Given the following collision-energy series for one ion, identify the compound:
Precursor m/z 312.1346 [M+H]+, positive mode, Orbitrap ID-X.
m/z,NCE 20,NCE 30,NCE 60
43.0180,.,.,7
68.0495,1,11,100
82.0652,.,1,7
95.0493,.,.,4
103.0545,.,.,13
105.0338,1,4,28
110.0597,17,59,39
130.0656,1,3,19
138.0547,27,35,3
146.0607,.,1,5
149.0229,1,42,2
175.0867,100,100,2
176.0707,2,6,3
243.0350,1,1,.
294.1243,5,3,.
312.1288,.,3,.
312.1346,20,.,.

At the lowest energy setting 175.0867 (C10H11N2O+) is the base peak; at the highest, 68.0495 (C4H6N+) is.
Question: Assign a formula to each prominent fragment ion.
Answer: 175.0867 C10H11N2O+; 138.0547 C7H8NO2+; 130.0656 C9H8N+; 110.0597 C6H8NO+; 68.0495 C4H6N+
Question: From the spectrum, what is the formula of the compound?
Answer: C17H17N3O3
Question: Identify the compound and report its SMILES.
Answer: c1(CC(=O)NCc2cc(-c3ccccc3)on2)c(C)noc1C
